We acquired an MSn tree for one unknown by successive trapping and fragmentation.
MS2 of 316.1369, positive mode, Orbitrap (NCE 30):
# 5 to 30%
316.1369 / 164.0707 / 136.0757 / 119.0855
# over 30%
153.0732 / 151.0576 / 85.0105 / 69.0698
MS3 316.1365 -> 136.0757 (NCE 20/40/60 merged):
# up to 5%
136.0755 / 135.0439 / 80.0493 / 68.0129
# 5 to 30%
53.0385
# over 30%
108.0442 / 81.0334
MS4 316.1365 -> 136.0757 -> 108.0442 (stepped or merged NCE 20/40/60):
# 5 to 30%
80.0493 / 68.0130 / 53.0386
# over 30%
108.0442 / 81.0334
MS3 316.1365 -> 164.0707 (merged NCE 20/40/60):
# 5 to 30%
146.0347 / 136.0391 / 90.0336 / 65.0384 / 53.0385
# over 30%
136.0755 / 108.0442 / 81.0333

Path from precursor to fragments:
C18H22NO2S+ -(C10H12OS)-> C8H10NO+ -(C2H4)-> C6H6NO+
C18H22NO2S+ -(C9H12S)-> C9H10NO2+
1. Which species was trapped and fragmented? [M+H]+
2. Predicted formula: C18H21NO2S
3. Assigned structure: CCOc1ccc(NC(=O)C2(c3cccs3)CCCC2)cc1
